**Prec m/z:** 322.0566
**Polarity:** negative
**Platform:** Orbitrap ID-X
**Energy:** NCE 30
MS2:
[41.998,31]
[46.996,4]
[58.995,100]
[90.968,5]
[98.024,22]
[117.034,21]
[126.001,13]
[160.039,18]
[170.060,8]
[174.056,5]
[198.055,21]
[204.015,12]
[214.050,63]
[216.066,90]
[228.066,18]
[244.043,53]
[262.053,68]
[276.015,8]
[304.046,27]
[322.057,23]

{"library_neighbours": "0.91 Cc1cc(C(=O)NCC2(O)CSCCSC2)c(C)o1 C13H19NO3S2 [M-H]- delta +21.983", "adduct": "[M-H]-", "formula": "C15H17NO3S2", "smiles": "O=C(NCC1(O)CSCCSC1)c1cc2ccccc2o1"}
